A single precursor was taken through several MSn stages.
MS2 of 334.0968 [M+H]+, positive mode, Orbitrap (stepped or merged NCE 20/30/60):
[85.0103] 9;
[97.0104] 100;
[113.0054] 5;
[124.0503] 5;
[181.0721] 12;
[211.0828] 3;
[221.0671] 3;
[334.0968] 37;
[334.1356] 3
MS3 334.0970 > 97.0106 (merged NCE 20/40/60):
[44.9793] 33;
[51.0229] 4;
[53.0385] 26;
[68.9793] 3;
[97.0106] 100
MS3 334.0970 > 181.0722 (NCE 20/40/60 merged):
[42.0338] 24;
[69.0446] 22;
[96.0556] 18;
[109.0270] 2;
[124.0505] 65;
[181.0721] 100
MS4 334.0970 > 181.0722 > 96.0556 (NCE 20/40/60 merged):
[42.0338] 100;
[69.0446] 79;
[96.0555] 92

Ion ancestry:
C14H16N5O3S+ -(C9H11N5O3)-> C5H5S+
C14H16N5O3S+ -(C7H7NOS)-> C7H9N4O2+
Q: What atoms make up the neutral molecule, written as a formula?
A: C14H15N5O3S
Q: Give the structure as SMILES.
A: c1(=O)c2c(ncn2CC(=O)NCc2ccsc2)n(C)c(=O)n1C
